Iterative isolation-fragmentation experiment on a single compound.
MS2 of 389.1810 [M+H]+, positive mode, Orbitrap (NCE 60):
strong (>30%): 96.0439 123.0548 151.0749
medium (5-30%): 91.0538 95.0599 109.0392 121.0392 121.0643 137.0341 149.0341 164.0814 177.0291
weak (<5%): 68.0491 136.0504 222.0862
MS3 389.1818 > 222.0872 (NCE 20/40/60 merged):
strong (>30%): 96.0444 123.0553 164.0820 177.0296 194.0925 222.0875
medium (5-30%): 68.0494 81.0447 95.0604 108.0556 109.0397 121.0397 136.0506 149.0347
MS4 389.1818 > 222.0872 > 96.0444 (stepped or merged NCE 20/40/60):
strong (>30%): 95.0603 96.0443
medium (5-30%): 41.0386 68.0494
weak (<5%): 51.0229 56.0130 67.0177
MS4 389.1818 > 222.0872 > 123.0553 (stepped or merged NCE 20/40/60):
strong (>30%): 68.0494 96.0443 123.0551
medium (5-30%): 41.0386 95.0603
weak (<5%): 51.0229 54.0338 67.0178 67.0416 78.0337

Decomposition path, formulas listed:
C19H25N4O5+ -(C9H13NO2)-> C10H12N3O3+ -(C5H6N2O2)-> C5H6NO+
C19H25N4O5+ -(C9H13NO2)-> C10H12N3O3+ -(C4H5NO2)-> C6H7N2O+
FORMULA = C19H24N4O5
SMILES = CCNC(=O)Nc1ccc(OCC(=O)NCc2cc(OC)cc(OC)c2)nc1
NAME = N-[(3,5-DIMETHOXYPHENYL)METHYL]-2-({5-[(ETHYLCARBAMOYL)AMINO]PYRIDIN-2-YL}OXY)ACETAMIDE
